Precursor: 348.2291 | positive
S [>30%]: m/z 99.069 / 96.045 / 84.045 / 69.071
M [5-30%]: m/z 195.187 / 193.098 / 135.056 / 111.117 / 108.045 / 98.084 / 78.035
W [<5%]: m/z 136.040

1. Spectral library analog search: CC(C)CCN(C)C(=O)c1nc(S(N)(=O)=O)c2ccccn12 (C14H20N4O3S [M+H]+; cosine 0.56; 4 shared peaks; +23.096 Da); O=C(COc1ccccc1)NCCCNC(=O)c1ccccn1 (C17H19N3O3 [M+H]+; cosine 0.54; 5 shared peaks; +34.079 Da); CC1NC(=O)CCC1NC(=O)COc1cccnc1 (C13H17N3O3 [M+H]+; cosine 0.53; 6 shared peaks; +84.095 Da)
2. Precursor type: [M+H]+
3. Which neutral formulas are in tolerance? C18H34ClNO3 (-2.6 ppm), C19H29N3O3 (+2.7 ppm), C16H33N3O3S (-7.0 ppm); 20 CHNOPSFCl formulas within 10 ppm
4. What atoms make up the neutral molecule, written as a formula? C19H29N3O3
5. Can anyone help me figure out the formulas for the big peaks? 135.056 C7H7N2O+; 111.117 C8H15+; 108.045 C6H6NO+; 99.069 C5H9NO+; 96.045 C5H6NO+; 84.045 C4H6NO+; 78.035 C5H4N+; 69.071 C5H9+
6. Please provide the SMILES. CC(CNC(=O)C1CCC(C)(C)CC1)NC(=O)COc1cccnc1
7. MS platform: Bruker timsTOF Pro 2
8. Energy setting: 60 eV
9. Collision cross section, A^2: 189.2
